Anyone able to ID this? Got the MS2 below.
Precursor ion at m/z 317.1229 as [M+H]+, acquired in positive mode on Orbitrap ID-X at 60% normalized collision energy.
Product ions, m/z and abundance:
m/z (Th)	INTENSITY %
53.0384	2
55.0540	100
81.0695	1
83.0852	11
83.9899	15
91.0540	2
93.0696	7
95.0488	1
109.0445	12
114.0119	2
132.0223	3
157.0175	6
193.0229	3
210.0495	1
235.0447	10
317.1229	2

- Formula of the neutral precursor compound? C16H17FN4S
- In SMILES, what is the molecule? Fc1ccc(Cc2nnc3sc(C4CCCCC4)nn23)cc1
